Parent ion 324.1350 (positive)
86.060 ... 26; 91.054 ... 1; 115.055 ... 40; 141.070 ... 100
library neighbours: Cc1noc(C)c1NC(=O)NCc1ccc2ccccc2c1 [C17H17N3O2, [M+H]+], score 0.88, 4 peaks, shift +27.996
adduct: [M+H]+
neutral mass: 323.1270
candidate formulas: C12H22ClF4NO2 (+0.6 ppm), C18H17N3O3 (+2.3 ppm), C14H23ClFNO4 (-6.9 ppm), C11H14FN9O2 (+7.0 ppm); 43 CHNOPSFCl formulas within 10 ppm
formula: C18H17N3O3
rdbe: 12
smiles: O=C(Cc1ccc2ccccc2c1)N1CCOCC1c1ncon1
instrument: Bruker timsTOF Pro 2
collision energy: 60 eV
ccs: 176.2
